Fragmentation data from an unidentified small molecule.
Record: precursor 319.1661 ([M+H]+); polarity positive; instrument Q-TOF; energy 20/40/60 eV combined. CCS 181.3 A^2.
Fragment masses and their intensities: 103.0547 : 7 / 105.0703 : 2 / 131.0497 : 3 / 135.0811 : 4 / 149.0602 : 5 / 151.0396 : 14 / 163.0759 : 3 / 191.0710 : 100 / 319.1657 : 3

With [M+H]+ as the ion type, we get M = 319.1661 - 1.0073 = 318.1588.
With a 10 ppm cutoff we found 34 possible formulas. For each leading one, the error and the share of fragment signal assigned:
C17H22N2O4 +2.7 ppm, 100%
C15H24F2N2OS +3.4 ppm, 92%
C10H19FN8O3 +7.6 ppm, 98%
C8H21F3N8S +8.3 ppm, 83%
The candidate C17H22N2O4 wins on explained fragment intensity; error +2.7 ppm, RDBE 8.
Main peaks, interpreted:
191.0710 C11H11O3+, loss of C6H12N2O
163.0759 C10H11O2+, loss of C7H12N2O2
151.0396 C8H7O3+, loss of C9H16N2O
149.0602 C9H9O2+, loss of C8H14N2O2
135.0811 C9H11O+, loss of C8H12N2O3
103.0547 C8H7+, loss of C9H16N2O4
Substructures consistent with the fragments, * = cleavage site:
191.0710 *C(=O)c1ccc(OC2CC2)cc1OC
163.0759 *c1ccc(OC2CC2)cc1OC
151.0396 *Oc1ccc(C(*)=O)c(OC)c1
149.0602 *Oc1cc(OC2CC2)ccc1*
ID: COc1cc(OC2CC2)ccc1C(=O)NC1CCC(=O)NC1C  FORMULA: C17H22N2O4
